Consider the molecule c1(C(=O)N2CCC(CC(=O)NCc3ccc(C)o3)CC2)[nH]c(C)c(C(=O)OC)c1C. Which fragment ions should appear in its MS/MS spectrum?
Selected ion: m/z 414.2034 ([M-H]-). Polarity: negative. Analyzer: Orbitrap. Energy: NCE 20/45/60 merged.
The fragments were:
{"m_z": [41.9980, 110.0605, 141.1025, 152.0709, 195.0766, 235.1443, 303.1341, 414.2034],
 "intensity": [13, 17, 36, 21, 42, 32, 16, 100],
 "annotation": ["CNO-", "C6H8NO-", "C7H13N2O-", "C8H10NO2-", "C9H11N2O3-", "C13H19N2O2-", "C16H19N2O4-", "C22H28N3O5-"]}
